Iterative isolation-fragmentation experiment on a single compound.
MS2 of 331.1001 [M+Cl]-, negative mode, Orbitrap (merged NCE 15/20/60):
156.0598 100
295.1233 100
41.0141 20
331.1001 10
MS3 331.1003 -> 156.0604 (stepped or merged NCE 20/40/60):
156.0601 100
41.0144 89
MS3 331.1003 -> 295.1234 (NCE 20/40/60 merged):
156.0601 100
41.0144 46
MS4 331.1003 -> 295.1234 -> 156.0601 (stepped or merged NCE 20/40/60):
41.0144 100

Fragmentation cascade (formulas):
C13H20ClN4O2S- -(C7H10ClNO2)-> C6H10N3S-
C13H20ClN4O2S- -(ClH)-> C13H19N4O2S- -(C7H9NO2)-> C6H10N3S-
FORMULA	C13H20N4O2S
SMILES	CC(C)(C)c1nsc(NC(=O)NC2C=CC(CO)C2)n1
